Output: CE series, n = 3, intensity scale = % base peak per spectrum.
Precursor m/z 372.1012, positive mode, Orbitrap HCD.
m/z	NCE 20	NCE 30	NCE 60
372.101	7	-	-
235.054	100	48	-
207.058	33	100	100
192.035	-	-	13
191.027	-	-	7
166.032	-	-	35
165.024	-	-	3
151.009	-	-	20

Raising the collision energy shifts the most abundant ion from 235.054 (C11H11N2O2S+) to 207.058 (C10H11N2OS+).
1. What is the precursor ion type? [M+H]+
2. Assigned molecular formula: C18H17N3O4S
3. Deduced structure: COc1cccc2sc(N(C)CC(=O)Nc3ccc4c(c3)OCO4)nc12
